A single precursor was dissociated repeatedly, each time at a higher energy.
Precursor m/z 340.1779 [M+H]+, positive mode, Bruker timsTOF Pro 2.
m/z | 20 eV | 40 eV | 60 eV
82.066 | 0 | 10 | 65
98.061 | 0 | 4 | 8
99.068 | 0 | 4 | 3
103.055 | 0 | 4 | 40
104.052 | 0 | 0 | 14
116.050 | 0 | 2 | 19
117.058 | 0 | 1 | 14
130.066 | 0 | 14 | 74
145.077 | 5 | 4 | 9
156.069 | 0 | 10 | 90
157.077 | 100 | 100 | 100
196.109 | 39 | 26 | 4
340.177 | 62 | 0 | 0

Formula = C18H21N5O2
Smiles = c1cccc(-n2ccnc2CN2CC(O)C(Oc3cnn(C)c3)C2)c1
